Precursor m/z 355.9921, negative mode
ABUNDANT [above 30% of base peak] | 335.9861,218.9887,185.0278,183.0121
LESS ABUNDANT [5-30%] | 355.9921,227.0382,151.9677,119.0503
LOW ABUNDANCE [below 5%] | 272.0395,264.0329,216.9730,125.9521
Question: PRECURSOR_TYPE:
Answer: [M-H]-
Question: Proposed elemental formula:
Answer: C12H14Cl2FNO4S
Question: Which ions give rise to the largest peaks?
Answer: 335.9861 C12H12Cl2NO4S-, 272.0395 C11H11FNO4S-, 264.0329 C12H10NO4S-, 227.0382 C10H11O4S-, 185.0278 C8H9O3S-, 183.0121 C8H7O3S-, 151.9677 C4H4Cl2NO-
Question: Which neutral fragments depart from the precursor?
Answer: FH (hydrogen fluoride) to 335.9861
Question: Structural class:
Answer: Benzenoids > Benzene and substituted derivatives > Benzenesulfonyl compounds
Question: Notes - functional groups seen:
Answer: amide, sulfone, alcohol, benzene ring
Question: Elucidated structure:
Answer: FCC(NC(=O)C(Cl)Cl)C(O)c1ccc(S(C)(=O)=O)cc1
Question: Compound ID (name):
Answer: Florfenicol
Question: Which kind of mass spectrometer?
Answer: Orbitrap ID-X
Question: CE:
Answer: NCE 15%
